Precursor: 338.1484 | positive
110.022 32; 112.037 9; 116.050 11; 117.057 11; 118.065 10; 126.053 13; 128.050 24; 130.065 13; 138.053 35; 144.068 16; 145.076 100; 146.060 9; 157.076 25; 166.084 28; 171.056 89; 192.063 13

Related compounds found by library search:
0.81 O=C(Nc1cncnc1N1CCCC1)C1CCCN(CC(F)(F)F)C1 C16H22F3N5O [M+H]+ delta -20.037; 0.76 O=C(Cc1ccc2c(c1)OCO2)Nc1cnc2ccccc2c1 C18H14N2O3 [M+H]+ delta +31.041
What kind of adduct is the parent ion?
[M+H]+
Neutral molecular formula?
C17H18F3N3O
Exercise: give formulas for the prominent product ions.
171.056 C10H7N2O+, 166.084 C7H11F3N+, 157.076 C10H9N2+, 145.076 C9H9N2+, 144.068 C9H8N2+, 138.053 C5H7F3N+, 128.050 C9H6N+, 110.022 C3H3F3N+
Canonical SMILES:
O=C(Nc1cccc2ncccc12)C1CCCN(CC(F)(F)F)C1
Which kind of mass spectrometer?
Bruker timsTOF Pro 2
Which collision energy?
60 eV
CCS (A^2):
173.9
